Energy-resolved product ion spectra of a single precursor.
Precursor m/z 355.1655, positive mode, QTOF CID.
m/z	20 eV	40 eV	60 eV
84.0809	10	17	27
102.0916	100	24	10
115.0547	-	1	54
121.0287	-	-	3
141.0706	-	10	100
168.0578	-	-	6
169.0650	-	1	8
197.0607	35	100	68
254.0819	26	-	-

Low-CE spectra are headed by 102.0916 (C5H12NO+); high-CE spectra are headed by 141.0706 (C11H9+).
{"adduct": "[M+H]+", "fragments": "254.0819 C15H12NO3+, 197.0607 C13H9O2+, 141.0706 C11H9+, 102.0916 C5H12NO+, 84.0809 C5H10N+", "formula": "C20H22N2O4", "smiles": "O=C(NCC(=O)N1CCCC(O)C1)c1ccc(Oc2ccccc2)cc1"}
